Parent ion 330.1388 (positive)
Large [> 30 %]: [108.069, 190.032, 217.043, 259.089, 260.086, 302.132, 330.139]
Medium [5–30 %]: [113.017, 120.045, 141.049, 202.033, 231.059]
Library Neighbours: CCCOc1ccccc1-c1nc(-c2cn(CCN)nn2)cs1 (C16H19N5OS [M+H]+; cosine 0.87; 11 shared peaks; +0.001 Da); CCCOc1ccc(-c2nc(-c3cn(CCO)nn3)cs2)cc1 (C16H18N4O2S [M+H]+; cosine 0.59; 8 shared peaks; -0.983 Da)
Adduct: [M+H]+
Candidate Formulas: C16H19N5OS (+1.5 ppm), C15H24ClN3OS (-4.1 ppm), C12H27NO5S2 (-4.7 ppm), C13H25F2NO2S2 (+6.2 ppm), C17H20N3O2P (+6.7 ppm); 45 CHNOPSFCl formulas within 10 ppm
Formula: C16H19N5OS
Smiles: CC(C)Oc1ccc(-c2nc(-c3cn(CCN)nn3)cs2)cc1
Name: 2-(4-{2-[4-(propan-2-yloxy)phenyl]-1,3-thiazol-4-yl}-1H-1,2,3-triazol-1-yl)ethan-1-amine
Instrument: Bruker timsTOF Pro 2
Collision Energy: stepped 20/40/60 eV
Ccs: 186.2
